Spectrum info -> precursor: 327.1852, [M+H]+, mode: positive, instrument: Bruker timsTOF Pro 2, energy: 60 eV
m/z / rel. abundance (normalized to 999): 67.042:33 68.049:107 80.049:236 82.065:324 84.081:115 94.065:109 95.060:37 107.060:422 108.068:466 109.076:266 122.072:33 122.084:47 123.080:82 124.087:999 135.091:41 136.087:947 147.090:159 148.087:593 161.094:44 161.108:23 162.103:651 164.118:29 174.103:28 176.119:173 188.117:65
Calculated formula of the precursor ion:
C15H27N4O2S+
Mass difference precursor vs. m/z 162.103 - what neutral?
C6H15NO2S
Neutral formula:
C15H26N4O2S
Unsaturation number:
5
Known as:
N-{[1-(butane-1-sulfonyl)pyrrolidin-3-yl]methyl}-4,5-dimethylpyrimidin-2-amine
Structure, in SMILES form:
CCCCS(=O)(=O)N1CCC(CNc2ncc(C)c(C)n2)C1
